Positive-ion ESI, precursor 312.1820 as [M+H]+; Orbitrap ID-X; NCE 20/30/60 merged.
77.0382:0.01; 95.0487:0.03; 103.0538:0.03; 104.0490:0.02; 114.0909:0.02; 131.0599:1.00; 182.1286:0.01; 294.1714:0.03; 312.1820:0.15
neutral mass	311.1746
formula	C17H21N5O
precursor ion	C17H22N5O+
fragments	294.1714 C17H20N5+, 131.0599 C8H7N2+, 95.0487 C6H7O+
smiles	OC1CC(Cn2cccn2)CC1NCc1cccc2cn[nH]c12
